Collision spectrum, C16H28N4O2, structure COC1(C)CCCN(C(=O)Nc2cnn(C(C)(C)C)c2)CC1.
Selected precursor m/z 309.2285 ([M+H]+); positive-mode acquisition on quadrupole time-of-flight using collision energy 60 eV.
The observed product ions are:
ms2 <- data.frame(mass = c(112.1122, 110.0973, 110.0352, 95.0856, 83.0855, 82.0400, 70.0651, 67.0542),
  rel = c(11, 6, 100, 10, 17, 10, 10, 7),
  assignment = c("C7H14N+", "C7H12N+", "C4H4N3O+", "C7H11+", "C6H11+", "C3H4N3+", "C4H8N+", "C5H7+"))
